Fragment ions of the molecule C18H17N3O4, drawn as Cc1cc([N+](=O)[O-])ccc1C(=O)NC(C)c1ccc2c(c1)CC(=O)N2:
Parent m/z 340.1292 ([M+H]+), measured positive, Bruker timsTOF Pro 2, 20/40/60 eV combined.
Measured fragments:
112.1098 3
132.0806 28
160.0765 100
160.0832 46
161.0815 91
168.0260 2
237.1019 5
268.1481 3
314.0595 5
340.1285 35
